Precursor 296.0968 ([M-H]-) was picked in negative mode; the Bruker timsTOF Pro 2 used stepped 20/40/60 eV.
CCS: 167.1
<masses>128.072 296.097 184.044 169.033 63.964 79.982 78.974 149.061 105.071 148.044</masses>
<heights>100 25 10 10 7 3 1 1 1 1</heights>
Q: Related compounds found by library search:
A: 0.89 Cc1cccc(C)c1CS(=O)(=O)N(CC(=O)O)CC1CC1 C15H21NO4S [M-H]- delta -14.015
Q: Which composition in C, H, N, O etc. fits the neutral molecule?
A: C14H19NO4S
Q: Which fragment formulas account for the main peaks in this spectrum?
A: 184.044 C8H10NO2S-; 169.033 C8H9O2S-; 128.072 C6H10NO2-
Q: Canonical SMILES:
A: Cc1ccccc1CS(=O)(=O)NC1(C(=O)O)CCCC1
